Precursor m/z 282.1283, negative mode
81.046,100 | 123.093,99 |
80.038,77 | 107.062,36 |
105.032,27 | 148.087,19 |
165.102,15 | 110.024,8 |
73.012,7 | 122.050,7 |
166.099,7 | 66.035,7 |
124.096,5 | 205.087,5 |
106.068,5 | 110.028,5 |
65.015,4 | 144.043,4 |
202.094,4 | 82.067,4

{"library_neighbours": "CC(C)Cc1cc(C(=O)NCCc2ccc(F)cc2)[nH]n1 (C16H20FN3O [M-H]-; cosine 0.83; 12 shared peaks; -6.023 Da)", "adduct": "[M-H]-", "neutral_mass": "283.1354", "candidate_formulas": "C13H21N3O2S (+0.5 ppm), C10H22FN3O3S (-3.6 ppm), C10H19F2N3O4 (+4.3 ppm), C15H19F2NO2 (-9.9 ppm), C9H17N9S (+9.9 ppm); 22 CHNOPSFCl formulas within 10 ppm", "formula": "C13H21N3O2S", "smiles": "CC(C)Cc1cc(C(=O)NCC2(O)CCSC2)[nH]n1", "instrument": "Bruker timsTOF Pro 2", "collision_energy": "60 eV", "ccs": "174.3"}
